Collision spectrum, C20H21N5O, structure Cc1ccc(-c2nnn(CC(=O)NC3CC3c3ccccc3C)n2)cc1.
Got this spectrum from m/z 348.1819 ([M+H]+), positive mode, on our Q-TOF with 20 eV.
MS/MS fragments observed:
Abundant (above 30% of base peak):
348.182, 131.086
Less abundant (5-30%):
174.102, 146.097, 119.087, 145.078, 305.166, 292.181, 105.071, 118.066, 320.176, 202.098
Low abundance (below 5%):
129.071, 188.108, 190.098, 175.101
Collision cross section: 196.3
